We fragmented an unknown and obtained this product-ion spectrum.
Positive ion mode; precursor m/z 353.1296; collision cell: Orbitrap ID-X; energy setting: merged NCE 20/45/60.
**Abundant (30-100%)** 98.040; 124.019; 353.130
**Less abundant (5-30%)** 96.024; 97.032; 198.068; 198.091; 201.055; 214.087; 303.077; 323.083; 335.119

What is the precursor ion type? [M+H]+. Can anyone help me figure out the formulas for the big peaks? 214.087 C13H12NO2+; 124.019 C6H3FNO+; 98.040 C5H5FN+; 97.032 C5H4FN+; 96.024 C5H3FN+. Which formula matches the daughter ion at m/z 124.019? C6H3FNO+. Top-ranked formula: C20H17FN2O3. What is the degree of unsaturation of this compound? 13. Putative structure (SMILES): c1(F)cnccc1C(=O)Nc1ccc(-c2cc(OC)ccc2OC)cc1. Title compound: Synta66.
